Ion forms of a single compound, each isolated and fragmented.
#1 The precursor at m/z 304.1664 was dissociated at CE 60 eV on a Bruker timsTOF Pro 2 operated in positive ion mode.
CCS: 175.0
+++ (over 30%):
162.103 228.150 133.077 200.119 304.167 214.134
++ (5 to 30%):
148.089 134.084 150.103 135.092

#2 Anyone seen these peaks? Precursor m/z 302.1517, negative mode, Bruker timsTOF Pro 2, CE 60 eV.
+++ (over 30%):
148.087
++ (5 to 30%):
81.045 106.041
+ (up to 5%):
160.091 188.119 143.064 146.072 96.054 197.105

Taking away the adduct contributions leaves 303.1591 from 304.1664 as [M+H]+; 303.1590 from 302.1517 as [M-H]-.
Q: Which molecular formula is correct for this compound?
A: C16H21N3O3
Q: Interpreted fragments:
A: from the [M-H]- precursor, 148.087 C8H10N3-, 106.041 C5H4N3-
Q: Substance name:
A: rac-(3aR,7aR)-2-(2-cyclopropyl-6-methylpyrimidin-4-yl)-octahydropyrano[3,4-c]pyrrole-7a-carboxylic acid
Q: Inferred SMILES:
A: Cc1cc(N2CC3COCCC3(C(=O)O)C2)nc(C2CC2)n1
